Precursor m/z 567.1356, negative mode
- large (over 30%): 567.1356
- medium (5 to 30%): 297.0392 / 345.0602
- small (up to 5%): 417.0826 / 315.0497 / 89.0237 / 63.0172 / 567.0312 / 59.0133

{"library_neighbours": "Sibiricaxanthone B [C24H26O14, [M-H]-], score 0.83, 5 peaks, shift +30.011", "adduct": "[M-H]-", "candidate_formulas": "C25H28O15 (+0.1 ppm), C26H23F3N8S2 (-1.8 ppm), C30H24F4N2O3S (-2.6 ppm); 395 CHNOPSFCl formulas within 5 ppm", "formula": "C25H28O15", "fragments": "417.0826 C20H17O10-; 345.0602 C17H13O8-; 315.0497 C16H11O7-; 297.0392 C16H9O6-; 89.0237 C3H5O3-", "np_class": "Shikimates and Phenylpropanoids / Xanthones / Plant xanthones", "name": "Polygalaxanthone XI", "smiles": "O(C1OCC(O)(CO)C1O)C1C(c2c(O)cc3oc4cc(O)c(OC)cc4c(=O)c3c2O)OC(CO)C(O)C1O", "instrument": "Orbitrap ID-X", "collision_energy": "NCE 20"}
